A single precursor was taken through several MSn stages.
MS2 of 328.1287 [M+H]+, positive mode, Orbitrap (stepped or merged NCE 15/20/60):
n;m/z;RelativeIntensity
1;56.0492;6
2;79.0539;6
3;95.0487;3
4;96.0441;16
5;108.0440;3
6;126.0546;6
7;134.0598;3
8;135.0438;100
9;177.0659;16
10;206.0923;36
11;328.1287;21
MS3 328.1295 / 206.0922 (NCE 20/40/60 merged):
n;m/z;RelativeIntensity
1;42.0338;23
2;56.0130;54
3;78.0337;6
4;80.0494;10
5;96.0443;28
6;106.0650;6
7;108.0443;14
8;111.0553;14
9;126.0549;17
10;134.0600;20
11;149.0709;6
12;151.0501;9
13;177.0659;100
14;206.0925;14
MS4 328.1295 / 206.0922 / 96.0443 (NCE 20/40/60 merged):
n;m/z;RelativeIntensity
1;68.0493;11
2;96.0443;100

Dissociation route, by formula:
C17H18N3O4+, minus C7H6O2 gives C10H12N3O2+, minus C5H6N2O gives C5H6NO+
Formula: C17H17N3O4
Smiles: O=C(NCc1ccc2c(c1)OCO2)N1CC(Oc2cccnc2)C1
